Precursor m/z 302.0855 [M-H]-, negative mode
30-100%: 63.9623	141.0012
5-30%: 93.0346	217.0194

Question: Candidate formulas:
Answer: C16H17NO3S (-0.5 ppm), C6H13ClF3N9 (-2.2 ppm), C9H17N7OS2 (-2.7 ppm), C9H23ClN3O2PS (-3.1 ppm); 24 CHNOPSFCl formulas within 5 ppm
Question: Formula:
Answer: C16H17NO3S
Question: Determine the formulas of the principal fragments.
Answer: 217.0194 C11H7NO2S-; 93.0346 C6H5O-
Question: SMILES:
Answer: O=C(Nc1ccc(OCC2CCCO2)cc1)c1cccs1
Question: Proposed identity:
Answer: N-[4-(tetrahydro-2-furanylmethoxy)phenyl]-2-thiophenecarboxamide
Question: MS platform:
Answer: Orbitrap ID-X, MSn scans merged into one pseudo-MS2
Question: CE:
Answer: merged NCE 20/30/40/60
